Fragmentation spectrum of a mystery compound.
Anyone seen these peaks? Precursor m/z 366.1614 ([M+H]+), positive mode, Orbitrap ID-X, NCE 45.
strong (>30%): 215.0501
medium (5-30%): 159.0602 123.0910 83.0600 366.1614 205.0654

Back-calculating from [M+H]+, 366.1614 - 1.0073 yields a neutral mass of 365.1541 Da.
Of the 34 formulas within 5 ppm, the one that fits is C21H20FN3O2 (+0.5 ppm, RDBE 13).
What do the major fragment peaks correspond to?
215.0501 C13H8FO2+, loss of C8H13N3
159.0602 C11H8F+, loss of C10H13N3O2
123.0910 C7H11N2+, loss of C14H10FNO2
83.0600 C4H7N2+, loss of C17H14FNO2
Q: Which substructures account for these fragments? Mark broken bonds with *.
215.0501 *C(=O)c1cccc(Oc2ccc(F)cc2)c1
83.0600 *n1ccnc1C
Thus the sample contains 1-({1-[3-(4-fluorophenoxy)benzoyl]azetidin-3-yl}methyl)-2-methyl-1H-imidazole (C21H20FN3O2), drawn as Cc1nccn1CC1CN(C(=O)c2cccc(Oc3ccc(F)cc3)c2)C1.
